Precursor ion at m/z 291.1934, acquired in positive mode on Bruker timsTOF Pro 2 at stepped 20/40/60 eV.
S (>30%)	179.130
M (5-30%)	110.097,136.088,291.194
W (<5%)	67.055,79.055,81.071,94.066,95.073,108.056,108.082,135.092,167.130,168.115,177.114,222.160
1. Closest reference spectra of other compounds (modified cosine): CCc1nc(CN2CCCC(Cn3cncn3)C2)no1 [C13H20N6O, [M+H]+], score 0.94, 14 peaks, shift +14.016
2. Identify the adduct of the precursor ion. [M+H]+
3. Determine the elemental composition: C14H22N6O
4. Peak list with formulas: 222.160 C12H20N3O+; 179.130 C9H15N4+; 136.088 C7H10N3+; 110.097 C7H12N+
5. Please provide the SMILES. CCCc1nc(CN2CCCC(Cn3cncn3)C2)no1
